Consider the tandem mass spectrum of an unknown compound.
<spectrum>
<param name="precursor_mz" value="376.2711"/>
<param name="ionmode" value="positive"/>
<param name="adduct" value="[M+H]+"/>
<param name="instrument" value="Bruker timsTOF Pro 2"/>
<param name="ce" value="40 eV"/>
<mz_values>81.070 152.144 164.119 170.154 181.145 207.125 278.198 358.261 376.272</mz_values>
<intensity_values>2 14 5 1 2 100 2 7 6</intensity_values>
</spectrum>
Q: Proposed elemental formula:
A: C20H33N5O2
Q: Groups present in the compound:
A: urea, morpholine
Q: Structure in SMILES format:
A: CC(C)c1nnc2n1CC(NC(=O)N1CC(C)(C)OC3(CCCC3)C1)CC2
